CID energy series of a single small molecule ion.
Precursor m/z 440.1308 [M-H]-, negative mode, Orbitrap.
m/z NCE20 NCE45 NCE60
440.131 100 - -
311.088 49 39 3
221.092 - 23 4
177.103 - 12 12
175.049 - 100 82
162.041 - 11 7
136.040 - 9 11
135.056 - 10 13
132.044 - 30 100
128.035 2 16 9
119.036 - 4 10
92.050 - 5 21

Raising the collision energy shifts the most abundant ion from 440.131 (C19H18N7O6-) to 132.044 (C6H4N4-).
What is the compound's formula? C19H19N7O6. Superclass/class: Organic acids and derivatives > Carboxylic acids and derivatives > Amino acids, peptides, and analogues. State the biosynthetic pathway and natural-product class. Alkaloids > Pseudoalkaloids. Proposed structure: Nc1nc(=O)c2nc(CNc3ccc(C(=O)NC(CCC(=O)O)C(=O)O)cc3)cnc2[nH]1. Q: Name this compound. 2-((4-((2-Amino-4-Oxo-1H-Pteridin-6-Yl)Methylamino)Benzoyl)Amino)Pentanedioic Acid. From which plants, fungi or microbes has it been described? Arabidopsis thaliana, Angelica sinensis and 3 more.
